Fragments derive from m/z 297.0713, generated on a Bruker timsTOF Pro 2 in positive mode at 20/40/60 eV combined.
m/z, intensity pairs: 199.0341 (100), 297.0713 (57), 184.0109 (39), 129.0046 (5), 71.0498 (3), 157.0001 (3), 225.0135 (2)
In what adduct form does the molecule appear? [M+H]+. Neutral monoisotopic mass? 296.0631. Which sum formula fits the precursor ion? C13H14FN2O3S+. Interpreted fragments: 199.0341 C8H8FN2OS+; 184.0109 C7H5FN2OS+; 71.0498 C4H7O+. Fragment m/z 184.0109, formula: C7H5FN2OS+. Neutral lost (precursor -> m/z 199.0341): C5H6O2. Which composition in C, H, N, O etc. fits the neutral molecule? C13H13FN2O3S. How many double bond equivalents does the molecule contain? 8. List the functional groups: amide, methoxy, benzene ring, thiazole, aryl fluoride. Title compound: N-(6-fluoro-4-methoxy-1,3-benzothiazol-2-yl)oxolane-2-carboxamide. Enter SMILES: COc1cc(F)cc2sc(NC(=O)C3CCCO3)nc12.
